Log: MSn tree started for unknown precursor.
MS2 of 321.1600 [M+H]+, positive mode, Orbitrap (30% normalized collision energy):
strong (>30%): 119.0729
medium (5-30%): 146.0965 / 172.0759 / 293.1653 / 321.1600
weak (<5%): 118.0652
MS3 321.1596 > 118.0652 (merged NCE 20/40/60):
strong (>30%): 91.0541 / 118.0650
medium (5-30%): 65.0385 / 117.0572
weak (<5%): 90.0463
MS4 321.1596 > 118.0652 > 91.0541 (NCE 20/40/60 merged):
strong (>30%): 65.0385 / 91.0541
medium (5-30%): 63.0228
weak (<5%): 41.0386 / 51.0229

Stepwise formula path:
C20H21N2O2+ -(C12H13NO2)-> C8H8N+ -(CHN)-> C7H7+
FORMULA: C20H20N2O2
SMILES: CCc1ccccc1N1C(=O)CC(N2CCc3ccccc32)C1=O
